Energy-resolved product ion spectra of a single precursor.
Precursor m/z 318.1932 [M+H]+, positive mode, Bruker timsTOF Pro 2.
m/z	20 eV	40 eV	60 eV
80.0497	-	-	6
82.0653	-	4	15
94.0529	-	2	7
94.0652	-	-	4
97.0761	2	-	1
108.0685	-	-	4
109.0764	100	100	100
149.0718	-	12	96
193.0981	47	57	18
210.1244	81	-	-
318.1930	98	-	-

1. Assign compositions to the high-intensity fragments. 210.1244 C10H16N3O2+; 193.0981 C10H13N2O2+; 149.0718 C8H9N2O+; 109.0764 C6H9N2+
2. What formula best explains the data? C16H23N5O2
3. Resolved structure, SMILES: CCc1nc(CNC(=O)c2nn(C)c3c2CC(C)OC3C)c[nH]1
